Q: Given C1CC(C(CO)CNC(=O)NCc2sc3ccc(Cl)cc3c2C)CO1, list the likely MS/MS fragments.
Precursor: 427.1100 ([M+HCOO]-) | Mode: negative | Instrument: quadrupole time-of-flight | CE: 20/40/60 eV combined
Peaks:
strong (>30%): 381.1047 [C18H22ClN2O3S-]
medium (5-30%): 113.0610 [C6H9O2-] 170.0822 [C8H12NO3-] 180.9887 [C9H6ClS-] 210.0151 [C10H9ClNS-]
weak (<5%): 235.9952 [C11H7ClNOS-] 427.1081
